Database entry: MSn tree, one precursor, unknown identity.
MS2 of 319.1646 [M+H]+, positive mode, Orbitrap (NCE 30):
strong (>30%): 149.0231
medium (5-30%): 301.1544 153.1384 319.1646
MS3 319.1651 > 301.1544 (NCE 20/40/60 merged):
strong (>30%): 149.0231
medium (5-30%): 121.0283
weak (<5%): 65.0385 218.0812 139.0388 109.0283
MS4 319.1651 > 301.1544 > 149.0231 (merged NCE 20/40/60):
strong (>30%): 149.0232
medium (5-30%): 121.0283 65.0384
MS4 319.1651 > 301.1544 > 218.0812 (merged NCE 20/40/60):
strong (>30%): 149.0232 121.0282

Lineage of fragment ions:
C17H23N2O4+ -(H2O)-> C17H21N2O3+ -(C9H16N2)-> C8H5O3+
C17H23N2O4+ -(H2O)-> C17H21N2O3+ -(C5H9N)-> C12H12NO3+
{"formula": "C17H22N2O4", "smiles": "O=C(c1ccc2c(c1)OCO2)N1CCN(CC(O)C2CC2)CC1"}
